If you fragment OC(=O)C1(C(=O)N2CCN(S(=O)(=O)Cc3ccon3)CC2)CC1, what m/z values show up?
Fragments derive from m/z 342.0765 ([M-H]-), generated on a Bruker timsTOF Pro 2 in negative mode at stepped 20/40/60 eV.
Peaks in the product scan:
BEGIN PEAKS
x=68.0134 y=20.2,
x=80.0133 y=23.9,
x=83.0496 y=5.4,
x=84.0444 y=6.2,
x=98.0605 y=16.9,
x=110.0608 y=27.3,
x=151.0875 y=6.3,
x=153.1025 y=23.3,
x=217.0647 y=100.0,
x=234.1241 y=44.3,
x=298.0865 y=10.1,
x=342.0759 y=44.9
END PEAKS
